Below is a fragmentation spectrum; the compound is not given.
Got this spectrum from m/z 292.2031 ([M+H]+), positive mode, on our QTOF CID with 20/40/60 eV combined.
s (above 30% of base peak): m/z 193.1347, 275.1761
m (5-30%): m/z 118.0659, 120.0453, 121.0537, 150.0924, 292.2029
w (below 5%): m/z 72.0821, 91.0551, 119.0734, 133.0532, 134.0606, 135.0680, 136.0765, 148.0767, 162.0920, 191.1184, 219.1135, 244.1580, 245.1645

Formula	C16H25N3O2
Smiles	COc1ccccc1N1CCN(C(=O)C(C)(C)CN)CC1
